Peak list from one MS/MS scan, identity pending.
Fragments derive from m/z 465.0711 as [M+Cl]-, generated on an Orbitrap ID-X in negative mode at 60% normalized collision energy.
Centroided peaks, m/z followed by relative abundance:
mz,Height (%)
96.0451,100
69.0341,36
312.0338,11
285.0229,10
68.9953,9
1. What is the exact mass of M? 430.1008
2. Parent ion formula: C21H17Cl2F2N4O2-
3. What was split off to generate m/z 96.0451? C16H11Cl2F2N3O
4. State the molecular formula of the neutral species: C21H17ClF2N4O2
5. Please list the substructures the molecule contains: amide, phenol, benzene ring, piperazine, pyrimidine, aryl fluoride, aryl chloride
6. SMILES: n1cnc(N2CCN(C(=O)C=C)CC2)c2cc(Cl)c(-c3c(O)cccc3F)c(F)c12
